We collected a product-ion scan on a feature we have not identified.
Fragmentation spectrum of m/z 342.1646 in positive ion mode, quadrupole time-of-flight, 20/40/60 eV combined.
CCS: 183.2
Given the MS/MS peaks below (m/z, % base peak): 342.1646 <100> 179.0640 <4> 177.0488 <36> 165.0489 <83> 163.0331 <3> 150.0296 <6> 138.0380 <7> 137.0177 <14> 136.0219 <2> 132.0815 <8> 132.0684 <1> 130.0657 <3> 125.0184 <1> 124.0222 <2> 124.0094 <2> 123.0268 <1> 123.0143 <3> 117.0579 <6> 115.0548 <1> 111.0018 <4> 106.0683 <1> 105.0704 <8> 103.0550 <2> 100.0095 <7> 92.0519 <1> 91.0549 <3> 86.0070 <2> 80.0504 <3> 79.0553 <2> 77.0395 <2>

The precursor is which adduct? [M+H]+
Assigned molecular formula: C19H23N3OS
Annotation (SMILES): CCOC(CNCc1c(C2CC2)nc2sccn12)c1ccccc1
